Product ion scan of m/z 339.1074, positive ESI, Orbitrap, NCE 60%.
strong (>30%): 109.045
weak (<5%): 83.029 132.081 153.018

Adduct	[M+H]+
Neutral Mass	338.1001
Formula	C18H15FN4S
Precursor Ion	C18H16FN4S+
Fragments	109.045 C7H6F+
Diagnostic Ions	109.045 = fluorobenzyl
Smiles	Cc1cc(C)cc(-c2nnc3sc(Cc4ccc(F)cc4)nn23)c1
